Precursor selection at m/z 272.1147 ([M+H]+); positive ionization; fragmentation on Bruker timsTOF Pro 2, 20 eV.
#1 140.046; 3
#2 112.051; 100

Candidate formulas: C13H13N5O2 (+1.8 ppm), C10H14FN5O3 (-2.4 ppm), C9H19ClFN3O3 (-9.1 ppm), C6H18FN7S2 (+9.3 ppm); 20 CHNOPSFCl formulas within 10 ppm
Give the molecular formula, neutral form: C13H13N5O2
Any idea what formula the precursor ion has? C13H14N5O2+
Top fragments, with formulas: 112.051 C4H6N3O+
Give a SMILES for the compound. Cc1ccc(-c2noc(Cn3ncn(C)c3=O)n2)cc1
